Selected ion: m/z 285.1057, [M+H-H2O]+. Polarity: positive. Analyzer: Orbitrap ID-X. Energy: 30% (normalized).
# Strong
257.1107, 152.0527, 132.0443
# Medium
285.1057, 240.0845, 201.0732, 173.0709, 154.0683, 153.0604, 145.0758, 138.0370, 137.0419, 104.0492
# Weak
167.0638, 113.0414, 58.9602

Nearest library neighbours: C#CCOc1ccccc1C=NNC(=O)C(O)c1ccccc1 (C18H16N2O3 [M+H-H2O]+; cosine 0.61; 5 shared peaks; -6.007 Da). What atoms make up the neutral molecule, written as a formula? C16H18N2O2S. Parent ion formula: C16H17N2OS+. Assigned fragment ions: 257.1107 C15H17N2S+, 152.0527 C8H10NS+, 132.0443 C8H6NO+. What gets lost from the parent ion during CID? CO (carbon monoxide) to 257.1107. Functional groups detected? amide, alcohol, benzene ring, thiophene. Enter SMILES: c1(CC)ccc(C(C)=NNC(=O)C(O)c2ccccc2)s1.
